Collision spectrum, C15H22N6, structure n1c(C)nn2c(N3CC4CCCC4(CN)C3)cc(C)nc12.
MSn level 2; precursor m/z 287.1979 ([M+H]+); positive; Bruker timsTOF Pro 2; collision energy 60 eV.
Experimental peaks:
77.039=108  79.055=84  82.040=176  91.055=162  95.086=85  106.041=94  108.056=224  123.067=740  135.067=81  147.067=154  149.083=59  164.094=242  176.094=1000  200.093=39  202.109=40  228.125=48
